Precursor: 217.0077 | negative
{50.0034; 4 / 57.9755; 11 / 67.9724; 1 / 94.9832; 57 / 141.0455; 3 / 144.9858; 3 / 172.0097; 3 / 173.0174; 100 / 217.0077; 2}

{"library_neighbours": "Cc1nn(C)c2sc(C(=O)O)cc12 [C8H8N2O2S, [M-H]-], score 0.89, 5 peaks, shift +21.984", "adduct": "[M-H]-", "formula": "C10H6N2O2S", "groups": "carboxylic acid, pyridine, thiophene, imidazole", "smiles": "O=C(O)c1cc2c(nc3ccccn32)s1", "instrument": "Orbitrap ID-X, MSn scans merged into one pseudo-MS2", "collision_energy": "merged NCE 15/20/40/60"}
